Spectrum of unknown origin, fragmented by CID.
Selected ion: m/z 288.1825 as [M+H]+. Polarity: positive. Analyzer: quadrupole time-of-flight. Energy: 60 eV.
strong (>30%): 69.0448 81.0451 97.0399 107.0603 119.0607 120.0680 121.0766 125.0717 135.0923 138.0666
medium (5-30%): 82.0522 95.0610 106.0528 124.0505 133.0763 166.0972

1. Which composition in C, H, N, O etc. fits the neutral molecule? C15H21N5O
2. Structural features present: aniline nitrogen, imidazole
3. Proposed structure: c1cn(CC)c(=O)c(N(C)CC2CCc3nccn3C2)n1
